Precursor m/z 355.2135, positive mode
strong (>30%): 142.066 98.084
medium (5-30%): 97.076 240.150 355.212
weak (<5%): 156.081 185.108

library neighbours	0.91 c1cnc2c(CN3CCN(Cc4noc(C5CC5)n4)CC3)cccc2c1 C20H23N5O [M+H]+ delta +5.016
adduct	[M+H]+
candidate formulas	C20H26N4O2 (+1.8 ppm), C10H27FN10OS (-3.3 ppm), C13H23FN10O (+6.2 ppm), C17H27F5N2 (-9.1 ppm), C12H27FN6O5 (+10.0 ppm); 41 CHNOPSFCl formulas within 10 ppm
formula	C20H26N4O2
fragments	142.066 C10H8N+; 98.084 C5H10N2+; 97.076 C5H9N2+
rdbe	10
smiles	O=C(CN1CCN(Cc2cccc3cccnc23)CC1)N1CCOCC1
instrument	Bruker timsTOF Pro 2
collision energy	40 eV
ccs	189.0
